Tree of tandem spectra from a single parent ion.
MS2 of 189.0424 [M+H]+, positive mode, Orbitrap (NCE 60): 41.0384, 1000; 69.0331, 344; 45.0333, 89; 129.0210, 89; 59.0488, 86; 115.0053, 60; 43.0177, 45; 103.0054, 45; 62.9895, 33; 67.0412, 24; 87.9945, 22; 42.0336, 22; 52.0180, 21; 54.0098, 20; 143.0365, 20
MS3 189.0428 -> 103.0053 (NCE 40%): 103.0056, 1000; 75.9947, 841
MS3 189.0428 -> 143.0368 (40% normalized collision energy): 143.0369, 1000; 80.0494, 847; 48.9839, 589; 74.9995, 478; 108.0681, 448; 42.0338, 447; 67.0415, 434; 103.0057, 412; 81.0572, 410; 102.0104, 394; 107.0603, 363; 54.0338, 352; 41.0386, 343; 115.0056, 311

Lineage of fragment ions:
C7H10ClN2O2+ -(C4H6O2)-> C3H4ClN2+
C7H10ClN2O2+ -(CH2O2)-> C6H8ClN2+
{"formula": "C7H9ClN2O2", "smiles": "CC(Cn1cc(Cl)cn1)C(=O)O"}
